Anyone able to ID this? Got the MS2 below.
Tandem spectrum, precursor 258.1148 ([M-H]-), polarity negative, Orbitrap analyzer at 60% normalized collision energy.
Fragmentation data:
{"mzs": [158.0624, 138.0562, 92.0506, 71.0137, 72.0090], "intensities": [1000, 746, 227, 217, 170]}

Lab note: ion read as [M-H]-, so M = 258.1148 + 1.0073 = 259.1221 Da.
8 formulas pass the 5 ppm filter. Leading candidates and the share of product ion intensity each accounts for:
C12H18FNO4 +0.3 ppm, 100%
C8H17N7OS +2.1 ppm, 84%
C6H19FN5O3P +4.3 ppm, 90%
C15H17NO3 +4.8 ppm, 58%
Since C12H18FNO4 explains more fragment intensity than any rival, it was chosen (+0.3 ppm, RDBE 4).
Working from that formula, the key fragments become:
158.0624 C7H9FNO2-, loss of a Boc group, as isobutene + CO2 (C5H8O2)
138.0562 C7H8NO2-, loss of C5H9FO2
92.0506 C6H6N-, loss of C6H11FO4
72.0090 C2H2NO2-, loss of C10H15FO2
71.0137 C3H3O2-, loss of C9H14FNO2
Everything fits CC(C)(C)OC(=O)N1C2CC(F)C(C2)C1C(=O)O, a C12H18FNO4 molecule.
